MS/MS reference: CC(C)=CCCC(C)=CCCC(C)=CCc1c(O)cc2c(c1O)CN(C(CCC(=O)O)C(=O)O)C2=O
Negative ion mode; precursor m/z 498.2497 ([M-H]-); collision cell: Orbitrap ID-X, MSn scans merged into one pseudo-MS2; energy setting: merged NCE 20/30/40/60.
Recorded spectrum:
large (>30%): m/z 244.0604, 256.0604, 299.1145, 436.2470, 454.2577, 498.2478
medium (5-30%): m/z 162.0197, 176.0351, 214.0504, 216.0659, 230.0814, 245.0682, 284.0913, 298.1067, 368.2206, 480.2371
